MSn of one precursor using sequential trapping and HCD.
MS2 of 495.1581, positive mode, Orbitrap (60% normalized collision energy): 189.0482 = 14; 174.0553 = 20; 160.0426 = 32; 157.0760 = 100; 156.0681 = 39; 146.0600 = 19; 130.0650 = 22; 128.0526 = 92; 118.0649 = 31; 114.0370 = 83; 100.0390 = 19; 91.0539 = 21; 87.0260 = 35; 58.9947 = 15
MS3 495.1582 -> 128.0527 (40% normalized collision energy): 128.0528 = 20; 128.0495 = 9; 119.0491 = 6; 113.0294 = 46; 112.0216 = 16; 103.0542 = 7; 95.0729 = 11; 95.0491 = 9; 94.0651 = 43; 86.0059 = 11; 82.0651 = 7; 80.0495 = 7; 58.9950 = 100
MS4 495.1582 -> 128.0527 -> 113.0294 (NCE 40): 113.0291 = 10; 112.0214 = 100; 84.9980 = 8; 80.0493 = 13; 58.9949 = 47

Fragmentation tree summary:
C26H27N2O6S+ -(C20H17NO6)-> C6H10NS+ -(CH3)-> C5H7NS+
How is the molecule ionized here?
[M+H]+
Write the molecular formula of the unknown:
C26H26N2O6S
Annotated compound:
Carindacillin
What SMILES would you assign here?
c1cc(OC(=O)C(C(=O)NC2C(=O)N3C2SC(C)(C)C3C(=O)O)c2ccccc2)cc2c1CCC2
